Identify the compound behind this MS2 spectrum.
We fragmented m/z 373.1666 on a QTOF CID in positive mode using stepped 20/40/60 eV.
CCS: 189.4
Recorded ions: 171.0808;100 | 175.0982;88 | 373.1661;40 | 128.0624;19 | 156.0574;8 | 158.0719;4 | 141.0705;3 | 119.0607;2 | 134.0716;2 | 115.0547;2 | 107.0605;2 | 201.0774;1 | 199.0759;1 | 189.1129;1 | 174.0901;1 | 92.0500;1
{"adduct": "[M+H]+", "formula": "C22H20N4O2", "smiles": "COc1ccc2cccc(CC(=O)Nc3cccc(-c4n[nH]c(C)n4)c3)c2c1"}
